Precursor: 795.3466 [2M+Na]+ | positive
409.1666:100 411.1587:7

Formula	C20H26N4O2S
Fragments	409.1666 C20H26N4NaO2S+
Rdbe	10
Instrument	Bruker timsTOF Pro 2
Collision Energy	40 eV
Ccs	283.9
